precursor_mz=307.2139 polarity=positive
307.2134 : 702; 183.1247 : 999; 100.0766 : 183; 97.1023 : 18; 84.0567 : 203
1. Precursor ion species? [M+H]+
2. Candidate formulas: C14H31N2O3P (-2.0 ppm), C16H26N4O2 (+3.4 ppm), C16H34OS2 (+5.0 ppm), C21H26N2 (-9.7 ppm); 12 CHNOPSFCl formulas within 10 ppm
3. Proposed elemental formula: C16H26N4O2
4. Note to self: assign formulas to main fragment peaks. 183.1247 C8H15N4O+, 100.0766 C5H10NO+, 84.0567 C3H6N3+
5. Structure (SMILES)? COC1CC(c2nncn2C)N(C(=O)C2CCCCCC2)C1
6. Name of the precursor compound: 3-[(2S,4R)-1-cycloheptanecarbonyl-4-methoxypyrrolidin-2-yl]-4-methyl-4H-1,2,4-triazole
7. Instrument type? Bruker timsTOF Pro 2
8. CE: 20 eV
9. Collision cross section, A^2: 177.8
